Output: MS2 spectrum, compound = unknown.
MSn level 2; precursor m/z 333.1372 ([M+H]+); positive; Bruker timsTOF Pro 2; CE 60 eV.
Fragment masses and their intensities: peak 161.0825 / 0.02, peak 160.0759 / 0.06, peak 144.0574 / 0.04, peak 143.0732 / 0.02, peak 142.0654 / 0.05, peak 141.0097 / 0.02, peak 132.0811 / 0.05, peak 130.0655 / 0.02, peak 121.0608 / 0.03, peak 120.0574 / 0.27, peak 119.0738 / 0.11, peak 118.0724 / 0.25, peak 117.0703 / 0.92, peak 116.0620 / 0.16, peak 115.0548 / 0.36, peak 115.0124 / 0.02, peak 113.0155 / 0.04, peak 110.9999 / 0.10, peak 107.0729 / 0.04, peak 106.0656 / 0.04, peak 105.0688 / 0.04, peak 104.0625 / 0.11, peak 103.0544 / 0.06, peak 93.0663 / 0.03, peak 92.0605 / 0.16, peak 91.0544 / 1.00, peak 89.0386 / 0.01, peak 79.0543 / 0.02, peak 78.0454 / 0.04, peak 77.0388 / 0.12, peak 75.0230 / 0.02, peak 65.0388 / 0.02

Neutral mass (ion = [M+H]+): 333.1372 - 1.0073 = 332.1299 Da.
68 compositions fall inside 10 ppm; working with C18H21ClN2O2 (+2.3 ppm; RDBE 9).
Peak-by-peak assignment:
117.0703 C9H9+, loss of C9H13ClN2O2
115.0548 C9H7+, loss of C9H15ClN2O2
110.9999 C6H4Cl+, loss of C12H18N2O2
104.0625 C8H8+, loss of C10H14ClN2O2
103.0544 C8H7+, loss of C10H15ClN2O2
91.0544 C7H7+, loss of C11H15ClN2O2; benzyl/tropylium
77.0388 C6H5+, loss of C12H17ClN2O2; phenyl
Verdict: CN(C)Cc1ccc(CNC(=O)COc2ccccc2Cl)cc1 (formula C18H21ClN2O2).
